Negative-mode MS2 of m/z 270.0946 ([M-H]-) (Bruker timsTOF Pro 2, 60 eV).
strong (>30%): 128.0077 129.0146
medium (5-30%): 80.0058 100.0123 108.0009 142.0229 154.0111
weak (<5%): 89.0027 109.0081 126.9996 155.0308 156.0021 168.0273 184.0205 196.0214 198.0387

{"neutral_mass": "271.1020", "precursor_ion": "C13H14F2NO3-", "fragments": "154.0111 C7H2F2NO-; 128.0077 C6H2F2O-; 108.0009 C6HFO-; 100.0123 C5H2F2-; 80.0058 C5HF-", "formula": "C13H15F2NO3", "rdbe": "6", "groups": "amide; phenol; benzene ring; aryl fluoride", "smiles": "CC1CCOCCN1C(=O)c1cc(F)c(O)c(F)c1"}
